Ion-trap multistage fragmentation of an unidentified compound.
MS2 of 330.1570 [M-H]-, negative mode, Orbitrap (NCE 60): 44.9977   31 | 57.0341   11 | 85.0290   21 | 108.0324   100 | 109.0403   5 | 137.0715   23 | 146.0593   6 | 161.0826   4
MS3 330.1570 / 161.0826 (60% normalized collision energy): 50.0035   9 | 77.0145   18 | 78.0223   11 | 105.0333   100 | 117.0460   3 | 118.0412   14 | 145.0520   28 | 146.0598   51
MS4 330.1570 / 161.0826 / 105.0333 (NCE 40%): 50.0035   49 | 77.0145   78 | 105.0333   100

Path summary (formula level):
C16H20N5O3-, minus C8H11NO3 gives C8H9N4-
1. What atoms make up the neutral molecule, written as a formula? C16H21N5O3
2. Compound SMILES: Cc1nn(C)c2ncc(NC(=O)N3CCOC4(CCOC4)C3)cc12
